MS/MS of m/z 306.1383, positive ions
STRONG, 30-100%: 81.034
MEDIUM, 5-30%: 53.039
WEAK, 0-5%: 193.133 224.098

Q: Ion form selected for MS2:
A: [M+H]+
Q: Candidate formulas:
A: C14H19N5OS (0.0 ppm), C14H25ClNO2P (-0.4 ppm), C15H25Cl2NO (-1.0 ppm), C12H21FN3O3P (+1.9 ppm), C11H17F2N5O3 (+3.5 ppm); 14 CHNOPSFCl formulas within 5 ppm
Q: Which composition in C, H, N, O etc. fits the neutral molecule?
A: C14H19N5OS
Q: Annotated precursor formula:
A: C14H20N5OS+
Q: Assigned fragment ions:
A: 81.034 C5H5O+, 53.039 C4H5+
Q: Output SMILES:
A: Nc1nc(CSCc2ccco2)nc(N2CCCCC2)n1
Q: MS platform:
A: Orbitrap ID-X
Q: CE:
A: 45% (normalized)
